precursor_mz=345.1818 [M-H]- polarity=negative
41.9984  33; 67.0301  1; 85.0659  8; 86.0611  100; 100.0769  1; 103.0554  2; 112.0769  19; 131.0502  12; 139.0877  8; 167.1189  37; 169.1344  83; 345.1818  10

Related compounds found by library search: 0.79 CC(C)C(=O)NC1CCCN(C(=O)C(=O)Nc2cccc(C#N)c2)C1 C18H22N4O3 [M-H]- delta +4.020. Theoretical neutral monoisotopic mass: 346.1893. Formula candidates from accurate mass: C19H26N2O4 (-0.5 ppm), C14H27ClN6O2 (+1.9 ppm), C14H29F3N2O2S (-3.2 ppm), C16H27FN2O5 (-3.8 ppm); 21 CHNOPSFCl formulas within 5 ppm. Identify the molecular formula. C19H26N2O4. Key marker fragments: 41.9984 = cyanate. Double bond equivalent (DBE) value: 8. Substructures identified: carboxylic acid, amide, benzene ring, piperidine. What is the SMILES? c1(C(=O)O)ccccc1CCC(=O)N1CCCC(NC(=O)C(C)C)C1. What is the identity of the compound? 2-{3-[3-(2-methylpropanamido)piperidin-1-yl]-3-oxopropyl}benzoic acid. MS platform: Orbitrap ID-X, MSn scans merged into one pseudo-MS2. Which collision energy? NCE 20/40/45/60 merged.
